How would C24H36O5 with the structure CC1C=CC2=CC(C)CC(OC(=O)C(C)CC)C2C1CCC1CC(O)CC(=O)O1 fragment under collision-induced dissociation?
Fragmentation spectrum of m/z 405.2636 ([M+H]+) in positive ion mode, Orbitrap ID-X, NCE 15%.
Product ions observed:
{"mz": [107.0493, 125.0599, 143.0707, 159.1173, 171.1172, 173.1331, 199.1487, 201.1644, 223.1489, 225.1646, 239.1801, 243.1751, 249.1644, 267.1749, 285.1858, 303.1963], "i": [4, 6, 10, 7, 5, 36, 100, 20, 8, 48, 15, 66, 16, 40, 81, 25], "assignment": ["C7H7O+", "C7H9O2+", "C7H11O3+", "C12H15+", "C13H15+", "C13H17+", "C15H19+", "C15H21+", "C17H19+", "C17H21+", "C18H23+", "C17H23O+", "C19H21+", "C19H23O+", "C19H25O2+", "C19H27O3+"]}
